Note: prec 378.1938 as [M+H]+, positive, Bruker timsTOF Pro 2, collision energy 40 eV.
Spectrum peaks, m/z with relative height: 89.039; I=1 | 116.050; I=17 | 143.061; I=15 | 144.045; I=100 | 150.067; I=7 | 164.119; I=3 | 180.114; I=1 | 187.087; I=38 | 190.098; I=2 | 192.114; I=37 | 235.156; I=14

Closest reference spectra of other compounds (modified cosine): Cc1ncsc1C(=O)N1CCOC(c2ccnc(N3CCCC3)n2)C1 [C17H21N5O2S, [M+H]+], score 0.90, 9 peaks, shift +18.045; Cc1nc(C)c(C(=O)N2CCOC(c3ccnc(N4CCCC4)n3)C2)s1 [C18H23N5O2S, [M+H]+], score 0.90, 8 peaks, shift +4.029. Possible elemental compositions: C10H28FN7O5S (+2.3 ppm), C21H23N5O2 (+3.6 ppm), C18H27ClF3N3 (+5.2 ppm); 58 CHNOPSFCl formulas within 10 ppm. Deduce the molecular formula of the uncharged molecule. C21H23N5O2. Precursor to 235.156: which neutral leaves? C9H5NO. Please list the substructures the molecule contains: amide; benzene ring; indole; morpholine; pyrrolidine; pyrimidine. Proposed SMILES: C1CCCN1c1nccc(C2CN(C(=O)c3cccc4cc[nH]c34)CCO2)n1. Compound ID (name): 7-{2-[2-(pyrrolidin-1-yl)pyrimidin-4-yl]morpholine-4-carbonyl}-1H-indole.
